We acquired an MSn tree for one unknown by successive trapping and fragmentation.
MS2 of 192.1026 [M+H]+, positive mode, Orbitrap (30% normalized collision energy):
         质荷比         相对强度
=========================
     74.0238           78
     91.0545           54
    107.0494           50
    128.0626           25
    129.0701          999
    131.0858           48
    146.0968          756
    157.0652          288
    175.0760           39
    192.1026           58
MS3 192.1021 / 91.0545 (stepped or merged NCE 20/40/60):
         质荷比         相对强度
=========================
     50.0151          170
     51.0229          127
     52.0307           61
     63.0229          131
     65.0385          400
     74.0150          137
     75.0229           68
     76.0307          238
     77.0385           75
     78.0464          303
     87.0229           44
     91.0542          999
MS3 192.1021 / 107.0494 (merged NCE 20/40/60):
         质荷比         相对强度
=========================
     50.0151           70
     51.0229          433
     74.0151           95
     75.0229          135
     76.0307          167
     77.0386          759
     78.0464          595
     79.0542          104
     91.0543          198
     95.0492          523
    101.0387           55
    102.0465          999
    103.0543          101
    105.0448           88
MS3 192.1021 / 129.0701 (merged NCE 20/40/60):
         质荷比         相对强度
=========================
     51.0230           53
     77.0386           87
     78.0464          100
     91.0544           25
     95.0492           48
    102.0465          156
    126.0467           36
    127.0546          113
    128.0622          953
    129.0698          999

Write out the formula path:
C11H14NO2+, minus C4H7NO2 gives C7H7+
C11H14NO2+, minus CH5NO2 gives C10H9+
Formula: C11H13NO2
Smiles: O=C(O)C1CCC(c2ccccc2)N1
